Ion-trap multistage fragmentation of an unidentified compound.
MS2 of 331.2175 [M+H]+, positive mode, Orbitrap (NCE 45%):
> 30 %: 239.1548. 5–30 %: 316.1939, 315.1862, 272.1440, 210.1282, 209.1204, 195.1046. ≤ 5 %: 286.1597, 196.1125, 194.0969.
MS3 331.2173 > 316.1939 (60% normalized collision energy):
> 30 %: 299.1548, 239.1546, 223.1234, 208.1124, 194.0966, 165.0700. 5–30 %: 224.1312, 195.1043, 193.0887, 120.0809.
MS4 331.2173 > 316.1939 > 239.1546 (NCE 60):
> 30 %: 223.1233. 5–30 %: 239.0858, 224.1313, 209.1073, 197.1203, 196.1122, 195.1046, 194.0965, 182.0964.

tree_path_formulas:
C23H27N2+ -(CH3)-> C22H24N2+ -(C6H5)-> C16H19N2+
- What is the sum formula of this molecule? C23H26N2
- State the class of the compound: Benzenoids / Triphenyl compounds
- What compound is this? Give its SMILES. CN(C)c1ccc(C(c2ccccc2)c2ccc(N(C)C)cc2)cc1
- Which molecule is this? Leucomalachite green
